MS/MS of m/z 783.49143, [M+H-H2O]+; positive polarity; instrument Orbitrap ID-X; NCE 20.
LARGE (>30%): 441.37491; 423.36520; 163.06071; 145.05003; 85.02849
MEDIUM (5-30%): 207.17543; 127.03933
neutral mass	800.4922
precursor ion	C42H71O13+
fragments	441.37491 C30H49O2+, 423.36520 C30H47O+, 163.06071 C6H11O5+, 145.05003 C6H9O4+, 85.02849 C4H5O2+
formula	C42H72O14
rdbe	7
groups	alcohol, glycoside, steroid-type tetracycle
smiles	CC(CCC(OC1OC(CO)C(O)C(O)C1OC1OC(CO)C(O)C(O)C1O)C(C)(C)O)C1CCC2(C)C3CC=C4C(CCC(O)C4(C)C)C3(C)C(O)CC12C
name	Mogroside II-A
